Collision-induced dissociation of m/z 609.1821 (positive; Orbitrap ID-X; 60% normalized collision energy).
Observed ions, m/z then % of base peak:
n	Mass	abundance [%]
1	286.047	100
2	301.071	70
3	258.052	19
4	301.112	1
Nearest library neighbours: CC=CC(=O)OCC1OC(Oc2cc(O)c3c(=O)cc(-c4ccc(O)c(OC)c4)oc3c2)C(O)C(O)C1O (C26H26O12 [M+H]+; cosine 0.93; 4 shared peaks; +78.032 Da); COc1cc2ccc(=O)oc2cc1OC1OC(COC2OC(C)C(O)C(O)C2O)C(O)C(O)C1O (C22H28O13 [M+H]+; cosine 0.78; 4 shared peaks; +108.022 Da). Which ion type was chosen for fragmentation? [M+H]+. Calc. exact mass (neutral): 608.1741. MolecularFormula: C28H32O15. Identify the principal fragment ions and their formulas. 301.071 C16H13O6+, 286.047 C15H10O6+, 258.052 C14H10O5+. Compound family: Flavonoids / Flavonoid glycosides. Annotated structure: COc1cc(-c2cc(=O)c3c(O)cc(OC4OC(CO)C(O)C(O)C4OC4OC(C)C(O)C(O)C4O)cc3o2)ccc1O. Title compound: 7-O-[alpha-L-rhamnosyl-(1->2)-beta-D-glucosyl]chrysoeriol.
